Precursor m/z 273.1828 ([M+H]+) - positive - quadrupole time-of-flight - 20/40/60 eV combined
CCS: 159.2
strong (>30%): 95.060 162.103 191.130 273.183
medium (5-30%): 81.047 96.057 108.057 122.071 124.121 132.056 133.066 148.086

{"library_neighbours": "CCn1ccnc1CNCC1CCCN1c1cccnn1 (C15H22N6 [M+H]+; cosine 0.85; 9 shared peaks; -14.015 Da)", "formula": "C14H20N6", "smiles": "Cn1ccnc1CNCC1CCCN1c1cccnn1", "name": "[(1-methyl-1H-imidazol-2-yl)methyl]({[1-(pyridazin-3-yl)pyrrolidin-2-yl]methyl})amine"}
